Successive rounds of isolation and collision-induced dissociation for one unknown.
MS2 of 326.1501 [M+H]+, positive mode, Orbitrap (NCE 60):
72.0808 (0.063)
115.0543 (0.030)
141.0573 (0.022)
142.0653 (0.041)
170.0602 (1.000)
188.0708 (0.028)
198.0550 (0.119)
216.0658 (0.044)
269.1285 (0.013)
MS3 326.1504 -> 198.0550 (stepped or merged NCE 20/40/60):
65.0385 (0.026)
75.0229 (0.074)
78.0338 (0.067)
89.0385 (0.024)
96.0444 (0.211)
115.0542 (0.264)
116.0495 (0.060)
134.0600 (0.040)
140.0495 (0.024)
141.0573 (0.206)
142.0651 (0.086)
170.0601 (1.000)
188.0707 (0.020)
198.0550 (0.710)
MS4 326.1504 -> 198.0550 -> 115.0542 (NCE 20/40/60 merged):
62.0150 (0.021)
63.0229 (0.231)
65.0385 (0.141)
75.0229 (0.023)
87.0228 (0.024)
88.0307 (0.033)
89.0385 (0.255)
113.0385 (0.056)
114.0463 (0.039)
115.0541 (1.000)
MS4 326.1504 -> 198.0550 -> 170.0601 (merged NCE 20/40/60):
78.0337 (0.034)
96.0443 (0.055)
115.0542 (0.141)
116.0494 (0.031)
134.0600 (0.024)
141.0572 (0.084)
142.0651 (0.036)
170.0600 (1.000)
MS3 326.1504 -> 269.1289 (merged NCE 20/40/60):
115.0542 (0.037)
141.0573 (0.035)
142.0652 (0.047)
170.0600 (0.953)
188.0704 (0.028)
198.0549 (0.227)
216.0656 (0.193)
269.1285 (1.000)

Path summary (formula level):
C18H20N3O3+ -(C6H12N2O)-> C12H8NO2+ -(CO)-> C11H8NO+
C18H20N3O3+ -(C2H3NO)-> C16H17N2O2+
formula: C18H19N3O3
smiles: CC1CN(C(=O)c2cccc(Oc3ccccn3)c2)CC(=O)N1C
